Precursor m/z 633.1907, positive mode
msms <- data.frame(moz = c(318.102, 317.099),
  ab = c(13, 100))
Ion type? [2M+H]+. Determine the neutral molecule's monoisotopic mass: 316.0915. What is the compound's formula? C13H20N2O3S2. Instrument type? Bruker timsTOF Pro 2. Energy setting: 20 eV. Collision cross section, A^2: 235.5.
